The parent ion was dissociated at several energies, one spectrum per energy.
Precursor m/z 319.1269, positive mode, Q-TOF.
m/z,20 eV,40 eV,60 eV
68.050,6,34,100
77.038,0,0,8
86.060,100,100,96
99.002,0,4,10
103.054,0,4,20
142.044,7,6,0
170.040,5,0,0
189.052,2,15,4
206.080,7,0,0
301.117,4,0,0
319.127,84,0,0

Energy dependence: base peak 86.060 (C4H8NO+) at low CE -> 68.050 (C4H6N+) at high CE.
ADDUCT: [M+H]+
FRAGMENTS: 189.052 C9H8F3O+; 103.054 C8H7+; 86.060 C4H8NO+; 68.050 C4H6N+
FORMULA: C14H17F3N2O3
SMILES: O=C(NCCc1ccc(OC(F)(F)F)cc1)C1CC(O)CN1
